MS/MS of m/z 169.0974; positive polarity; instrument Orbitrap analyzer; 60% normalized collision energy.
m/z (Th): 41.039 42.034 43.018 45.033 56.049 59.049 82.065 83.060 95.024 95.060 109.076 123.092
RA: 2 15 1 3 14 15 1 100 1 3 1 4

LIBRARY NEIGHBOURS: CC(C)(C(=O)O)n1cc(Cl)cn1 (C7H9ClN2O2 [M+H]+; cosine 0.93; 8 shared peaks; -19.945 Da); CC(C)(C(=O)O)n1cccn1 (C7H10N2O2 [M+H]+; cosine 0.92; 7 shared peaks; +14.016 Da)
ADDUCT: [M+H]+
CANDIDATE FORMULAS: C8H12N2O2 (+1.5 ppm)
FORMULA: C8H12N2O2
FRAGMENTS: 123.092 C7H11N2+; 83.060 C4H7N2+; 59.049 C3H7O+
NEUTRAL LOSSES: CH2O2 (formic acid (or H2O + CO)) to 123.092
RDBE: 4
SMILES: Cc1ccn(C(C)(C)C(=O)O)n1
